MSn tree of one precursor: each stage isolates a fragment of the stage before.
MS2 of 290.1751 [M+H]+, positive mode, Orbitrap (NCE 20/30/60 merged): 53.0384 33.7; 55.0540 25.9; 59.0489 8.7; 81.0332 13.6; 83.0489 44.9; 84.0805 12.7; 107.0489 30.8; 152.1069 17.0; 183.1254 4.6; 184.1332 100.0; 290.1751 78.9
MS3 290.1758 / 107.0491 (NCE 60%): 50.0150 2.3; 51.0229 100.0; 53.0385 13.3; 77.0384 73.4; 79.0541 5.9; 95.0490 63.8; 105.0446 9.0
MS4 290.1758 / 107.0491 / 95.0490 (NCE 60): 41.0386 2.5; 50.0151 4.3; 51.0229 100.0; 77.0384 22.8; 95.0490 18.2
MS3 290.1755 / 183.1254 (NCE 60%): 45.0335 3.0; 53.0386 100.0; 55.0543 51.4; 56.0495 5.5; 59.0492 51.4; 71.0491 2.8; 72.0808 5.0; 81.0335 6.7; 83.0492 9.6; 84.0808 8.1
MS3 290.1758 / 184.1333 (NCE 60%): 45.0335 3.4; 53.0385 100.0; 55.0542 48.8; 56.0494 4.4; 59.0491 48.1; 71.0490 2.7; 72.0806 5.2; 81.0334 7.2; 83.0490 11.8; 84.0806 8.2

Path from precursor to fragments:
C17H24NO3+, minus C10H17NO2 gives C7H7O+, minus C gives C6H7O+
C17H24NO3+, minus C7H7O gives C10H17NO2+
C17H24NO3+, minus C7H6O gives C10H18NO2+
Formula: C17H23NO3
Smiles: COC(=O)C1(CN2Cc3ccccc3OC(C)(C)C2)CC1
